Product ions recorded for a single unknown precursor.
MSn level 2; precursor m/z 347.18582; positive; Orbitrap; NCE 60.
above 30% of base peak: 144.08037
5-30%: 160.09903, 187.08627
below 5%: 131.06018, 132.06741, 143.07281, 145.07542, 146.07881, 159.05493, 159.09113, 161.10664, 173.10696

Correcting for [M+H]+, the parent compound comes out at 347.18582 - 1.0073 = 346.1785 Da.
Formula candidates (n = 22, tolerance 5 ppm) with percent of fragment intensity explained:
C11H20F2N10O -1.2 ppm, 94%
C16H22F4N4 +1.4 ppm, 94%
C14H19FN10 +2.1 ppm, 94%
C21H22N4O -2.4 ppm, 99%
C13H24ClFN8 -3.2 ppm, 16%
Preferred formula C21H22N4O -- -2.4 ppm, RDBE 13, strongest fragment support.
Interpreting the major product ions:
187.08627 C11H11N2O+, loss of C10H12N2
161.10664 C10H13N2+, loss of C11H10N2O
160.09903 C10H12N2+, loss of C11H11N2O
144.08037 C10H10N+, loss of C11H13N3O
131.06018 C8H7N2+, loss of C13H16N2O
Fragment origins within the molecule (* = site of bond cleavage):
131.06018 *Nc1cn(*)c2ccccc12
Verdict: c1(C)cc2cc(CNC(=O)Nc3cn(CC)c4ccccc34)ccc2[nH]1 (formula C21H22N4O).
